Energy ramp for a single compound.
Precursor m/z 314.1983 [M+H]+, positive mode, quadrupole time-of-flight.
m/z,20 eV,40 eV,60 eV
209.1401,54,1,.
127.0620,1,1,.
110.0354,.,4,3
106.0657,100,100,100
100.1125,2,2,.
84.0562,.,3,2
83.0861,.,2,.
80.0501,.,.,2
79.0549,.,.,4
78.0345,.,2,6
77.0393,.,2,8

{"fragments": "209.1401 C10H17N4O+, 106.0657 C7H8N+", "formula": "C17H23N5O", "smiles": "O=C(NCC1CCCC1)Nc1ccn(CCc2ccncc2)n1"}
